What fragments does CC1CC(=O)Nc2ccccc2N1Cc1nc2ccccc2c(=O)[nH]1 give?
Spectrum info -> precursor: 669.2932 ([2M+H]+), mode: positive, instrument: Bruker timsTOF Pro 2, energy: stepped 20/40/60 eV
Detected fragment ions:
| m/z | rel. int. |
|---|---|
| 335.148 | 100 |
| 317.139 | 71 |
| 267.125 | 7 |
| 147.091 | 4 |
| 108.068 | 3 |
CCS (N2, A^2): 249.6
